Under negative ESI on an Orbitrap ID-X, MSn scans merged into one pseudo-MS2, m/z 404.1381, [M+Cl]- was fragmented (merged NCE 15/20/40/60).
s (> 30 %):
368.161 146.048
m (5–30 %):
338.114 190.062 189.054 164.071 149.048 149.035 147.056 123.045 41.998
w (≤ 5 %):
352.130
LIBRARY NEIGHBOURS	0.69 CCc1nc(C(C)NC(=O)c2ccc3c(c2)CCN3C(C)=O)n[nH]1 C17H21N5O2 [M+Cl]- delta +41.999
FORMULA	C20H23N3O4
GROUPS	amide, methoxy, benzene ring, imidazole
SMILES	COc1cc(C)c(C(C)NC(=O)c2ccc3[nH]c(=O)n(C)c3c2)cc1OC
NAME	N-[1-(4,5-dimethoxy-2-methylphenyl)ethyl]-3-methyl-2-oxo-2,3-dihydro-1H-1,3-benzodiazole-5-carboxamide
